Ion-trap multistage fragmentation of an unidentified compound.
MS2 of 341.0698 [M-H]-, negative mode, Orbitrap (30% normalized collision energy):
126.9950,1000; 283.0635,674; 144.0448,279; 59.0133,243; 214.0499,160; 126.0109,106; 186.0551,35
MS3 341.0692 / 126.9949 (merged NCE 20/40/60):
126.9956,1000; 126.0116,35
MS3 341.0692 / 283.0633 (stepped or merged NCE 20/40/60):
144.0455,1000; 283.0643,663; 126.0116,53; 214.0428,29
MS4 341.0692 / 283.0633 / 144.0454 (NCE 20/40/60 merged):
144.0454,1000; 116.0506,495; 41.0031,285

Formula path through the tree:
C18H14ClN2O3-, minus C12H10N2O2 gives C6H4ClO-
C18H14ClN2O3-, minus C2H2O2 gives C16H12ClN2O-, minus C7H6ClN gives C9H6NO-
FORMULA	C18H15ClN2O3
SMILES	O=C(COc1ccc(Cl)cc1)NCc1cncc(-c2ccco2)c1
